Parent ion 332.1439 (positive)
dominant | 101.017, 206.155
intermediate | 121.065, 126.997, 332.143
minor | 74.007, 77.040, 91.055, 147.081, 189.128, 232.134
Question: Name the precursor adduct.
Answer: [M+H]+
Question: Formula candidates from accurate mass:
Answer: C14H19F6NO (-1.4 ppm), C17H21N3O2S (+3.6 ppm), C14H19F2N3O4 (+6.8 ppm), C11H24Cl2FN5O (+7.3 ppm); 52 CHNOPSFCl formulas within 10 ppm
Question: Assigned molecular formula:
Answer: C17H21N3O2S
Question: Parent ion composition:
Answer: C17H22N3O2S+
Question: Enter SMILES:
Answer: COc1ccc(C2CCCCCN2C(=O)Nc2nccs2)cc1
Question: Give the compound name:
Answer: 2-(4-methoxyphenyl)-N-(1,3-thiazol-2-yl)azepane-1-carboxamide
Question: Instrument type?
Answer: Bruker timsTOF Pro 2
Question: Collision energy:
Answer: stepped 20/40/60 eV
Question: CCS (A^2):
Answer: 176.3
